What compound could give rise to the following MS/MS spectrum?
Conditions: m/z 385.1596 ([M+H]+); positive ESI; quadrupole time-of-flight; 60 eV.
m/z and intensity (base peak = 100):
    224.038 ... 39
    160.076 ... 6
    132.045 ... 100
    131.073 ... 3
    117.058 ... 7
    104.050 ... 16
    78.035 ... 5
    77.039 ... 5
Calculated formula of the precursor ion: C21H25N2O3S+
Base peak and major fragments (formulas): 224.038 C10H10NO3S+; 160.076 C10H10NO+; 132.045 C8H6NO+; 117.058 C8H7N+; 104.050 C7H6N+
Any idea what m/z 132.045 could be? C8H6NO+
Which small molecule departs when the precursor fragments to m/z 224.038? C11H15N
Suggest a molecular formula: C21H24N2O3S
Compute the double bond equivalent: 11
Substructure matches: amide, aniline nitrogen, sulfonamide, benzene ring
Putative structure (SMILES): CCc1cccc2c1N(C(=O)c1ccc(N3CCCS3(=O)=O)cc1)CCC2
